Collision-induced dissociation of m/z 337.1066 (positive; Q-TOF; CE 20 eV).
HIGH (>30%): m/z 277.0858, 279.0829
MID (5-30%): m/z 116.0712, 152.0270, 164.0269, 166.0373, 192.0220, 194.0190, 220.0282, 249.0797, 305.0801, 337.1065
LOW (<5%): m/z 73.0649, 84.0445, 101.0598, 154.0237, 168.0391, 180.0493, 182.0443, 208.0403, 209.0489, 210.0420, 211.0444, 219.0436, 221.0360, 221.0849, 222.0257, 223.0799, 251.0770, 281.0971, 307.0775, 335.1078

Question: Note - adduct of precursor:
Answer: [M+H]+
Question: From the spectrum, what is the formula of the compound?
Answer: C15H17ClN4O3
Question: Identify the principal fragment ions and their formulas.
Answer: 305.0801 C14H14ClN4O2+, 277.0858 C13H14ClN4O+, 220.0282 C10H7ClN3O+, 219.0436 C10H8ClN4+, 116.0712 C5H10NO2+
Question: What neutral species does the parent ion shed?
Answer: CH4O (methanol) to 305.0801
Question: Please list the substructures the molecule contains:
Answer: ester, amide, methoxy, benzene ring, aryl chloride
Question: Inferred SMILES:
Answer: COC(=O)C(C)(C)NC(=O)c1nnn(-c2cccc(Cl)c2)c1C
